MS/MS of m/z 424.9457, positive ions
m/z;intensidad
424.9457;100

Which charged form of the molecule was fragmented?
[M+H]+
Neutral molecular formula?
C17H11BrCl2N2O2
Instrument:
Orbitrap ID-X
Which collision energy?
20% (normalized)
